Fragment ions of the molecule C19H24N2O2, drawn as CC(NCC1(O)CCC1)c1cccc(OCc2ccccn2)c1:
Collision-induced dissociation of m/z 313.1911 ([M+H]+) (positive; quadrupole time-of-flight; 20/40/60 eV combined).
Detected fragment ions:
| m/z | rel. int. | ion |
|---|---|---|
| 65.0390 | 29 | C5H5+ |
| 92.0498 | 334 | C6H6N+ |
| 93.0576 | 509 | C6H7N+ |
| 107.0495 | 33 | C7H7O+ |
| 183.0682 | 76 | C12H9NO+ |
| 196.0759 | 49 | C13H10NO+ |
| 197.0825 | 30 | C13H11NO+ |
| 212.1076 | 999 | C14H14NO+ |
| 313.1906 | 33 | C19H25N2O2+ |
Ion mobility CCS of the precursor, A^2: 174.8
